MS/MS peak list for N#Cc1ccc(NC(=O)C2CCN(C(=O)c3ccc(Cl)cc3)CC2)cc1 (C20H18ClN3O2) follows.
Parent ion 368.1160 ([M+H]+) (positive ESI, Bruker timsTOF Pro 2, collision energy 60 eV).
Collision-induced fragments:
- 30-100%: 111.0004 [C6H4Cl+]	138.9966
- 5-30%: 75.0235 [C6H3+]
- 0-5%: 74.0157 [C6H2+]	129.0110
Ion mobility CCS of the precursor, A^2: 198.1
